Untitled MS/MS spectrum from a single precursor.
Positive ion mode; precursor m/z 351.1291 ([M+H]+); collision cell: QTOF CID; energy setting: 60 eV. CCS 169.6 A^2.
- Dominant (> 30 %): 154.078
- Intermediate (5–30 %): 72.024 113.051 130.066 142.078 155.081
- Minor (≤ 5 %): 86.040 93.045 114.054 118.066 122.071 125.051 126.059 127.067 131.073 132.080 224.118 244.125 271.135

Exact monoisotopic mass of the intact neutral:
350.1213
Which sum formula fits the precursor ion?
C16H20FN4O2S+
Interpreted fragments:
154.078 C7H9FN3+, 130.066 C9H8N+, 113.051 C5H6FN2+
Formula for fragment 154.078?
C7H9FN3+
Seeing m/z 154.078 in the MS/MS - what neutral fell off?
C9H11NO2S
Give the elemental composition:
C16H19FN4O2S
Which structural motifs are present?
aniline nitrogen, sulfonamide, benzene ring, pyrimidine, aryl fluoride
Write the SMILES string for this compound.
Cc1nc(C)c(F)c(N2CCN(S(C)(=O)=O)c3ccccc3C2)n1
